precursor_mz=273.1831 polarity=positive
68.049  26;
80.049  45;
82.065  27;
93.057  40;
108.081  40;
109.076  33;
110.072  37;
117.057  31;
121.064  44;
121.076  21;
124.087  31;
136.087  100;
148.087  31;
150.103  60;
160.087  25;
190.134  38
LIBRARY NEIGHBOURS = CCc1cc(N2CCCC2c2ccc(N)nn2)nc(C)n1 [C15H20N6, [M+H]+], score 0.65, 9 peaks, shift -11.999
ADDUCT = [M+H]+
NEUTRAL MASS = 272.1749
CANDIDATE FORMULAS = C11H21FN6O (-1.0 ppm), C16H23F3 (+2.3 ppm), C14H20N6 (+3.2 ppm), C13H25ClN4 (-3.5 ppm), C8H22F2N6O2 (-5.2 ppm); 9 CHNOPSFCl formulas within 10 ppm
FORMULA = C14H20N6
FRAGMENTS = 190.134 C11H16N3+; 150.103 C8H12N3+; 136.087 C7H10N3+; 121.064 C6H7N3+; 110.072 C5H8N3+
RDBE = 8
SMILES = Cc1nc(C)c(C)c(N2CCC(c3nncn3C)C2)n1
INSTRUMENT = Bruker timsTOF Pro 2
COLLISION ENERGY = 60 eV
CCS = 163.5
